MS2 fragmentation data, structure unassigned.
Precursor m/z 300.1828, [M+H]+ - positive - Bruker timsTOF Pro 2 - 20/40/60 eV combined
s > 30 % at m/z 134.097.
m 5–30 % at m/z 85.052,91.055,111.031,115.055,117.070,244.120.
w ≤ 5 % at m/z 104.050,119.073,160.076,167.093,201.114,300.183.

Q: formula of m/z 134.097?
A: C9H12N+
Q: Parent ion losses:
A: C4H8 (butene) to 244.120
Q: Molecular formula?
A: C16H21N5O
Q: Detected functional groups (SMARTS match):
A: urea; benzene ring
Q: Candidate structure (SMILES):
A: CC(C)(C)n1cnc(NC(=O)NC2(c3ccccc3)CC2)n1
